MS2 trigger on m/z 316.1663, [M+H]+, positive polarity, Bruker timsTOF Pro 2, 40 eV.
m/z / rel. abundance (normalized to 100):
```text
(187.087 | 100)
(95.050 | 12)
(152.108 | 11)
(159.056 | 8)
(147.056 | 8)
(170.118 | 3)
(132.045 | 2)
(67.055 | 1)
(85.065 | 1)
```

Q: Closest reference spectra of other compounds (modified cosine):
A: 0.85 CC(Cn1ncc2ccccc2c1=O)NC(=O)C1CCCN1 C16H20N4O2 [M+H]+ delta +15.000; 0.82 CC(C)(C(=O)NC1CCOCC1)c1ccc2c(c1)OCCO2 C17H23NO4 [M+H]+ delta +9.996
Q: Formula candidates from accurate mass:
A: C12H24F3N3OS (-0.6 ppm), C17H21N3O3 (+2.3 ppm), C8H26N7O2PS (-5.1 ppm), C12H21F4N3O2 (+6.5 ppm), C13H27ClFNO4 (-7.1 ppm); 34 CHNOPSFCl formulas within 10 ppm
Q: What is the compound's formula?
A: C17H21N3O3
Q: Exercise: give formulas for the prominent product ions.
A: 187.087 C11H11N2O+, 159.056 C9H7N2O+, 152.108 C9H14NO+, 147.056 C8H7N2O+, 95.050 C6H7O+
Q: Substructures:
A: amide; alcohol; benzene ring
Q: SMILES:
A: CC(Cn1ncc2ccccc2c1=O)NC(=O)C1(O)CCCC1
